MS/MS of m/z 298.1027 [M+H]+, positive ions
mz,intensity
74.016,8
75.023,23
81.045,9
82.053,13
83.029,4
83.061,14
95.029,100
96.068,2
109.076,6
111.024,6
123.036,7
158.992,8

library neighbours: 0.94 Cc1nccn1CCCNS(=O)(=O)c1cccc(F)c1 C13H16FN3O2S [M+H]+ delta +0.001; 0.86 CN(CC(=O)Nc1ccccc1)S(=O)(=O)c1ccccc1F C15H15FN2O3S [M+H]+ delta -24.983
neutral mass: 297.0947
candidate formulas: C13H16FN3O2S (+2.3 ppm), C13H11N7O2 (-6.7 ppm), C10H20FN3O2S2 (-9.0 ppm); 34 CHNOPSFCl formulas within 10 ppm
formula: C13H16FN3O2S
fragments: 95.029 C6H4F+, 83.061 C4H7N2+, 82.053 C4H6N2+, 81.045 C4H5N2+, 75.023 C6H3+
smiles: Cc1nccn1CCCNS(=O)(=O)c1ccccc1F
instrument: Bruker timsTOF Pro 2
collision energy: 60 eV
ccs: 161.1
